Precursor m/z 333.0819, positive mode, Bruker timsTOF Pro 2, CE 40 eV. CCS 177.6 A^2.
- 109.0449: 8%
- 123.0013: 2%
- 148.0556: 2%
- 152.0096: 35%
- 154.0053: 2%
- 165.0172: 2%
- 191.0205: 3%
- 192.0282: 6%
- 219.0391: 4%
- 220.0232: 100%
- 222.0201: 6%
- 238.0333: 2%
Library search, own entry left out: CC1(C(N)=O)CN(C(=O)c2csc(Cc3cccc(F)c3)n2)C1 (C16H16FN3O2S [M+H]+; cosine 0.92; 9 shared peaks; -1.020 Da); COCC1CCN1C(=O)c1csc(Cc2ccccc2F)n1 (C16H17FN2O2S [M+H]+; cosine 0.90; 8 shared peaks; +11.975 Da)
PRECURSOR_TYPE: [M+H]+
Molecular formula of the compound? C15H13FN4O2S
Which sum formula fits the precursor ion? C15H14FN4O2S+
Resolved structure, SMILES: CC(NC(=O)c1csc(Cc2cccc(F)c2)n1)c1ncon1
Name: 2-[(3-fluorophenyl)methyl]-N-[1-(1,2,4-oxadiazol-3-yl)ethyl]-1,3-thiazole-4-carboxamide
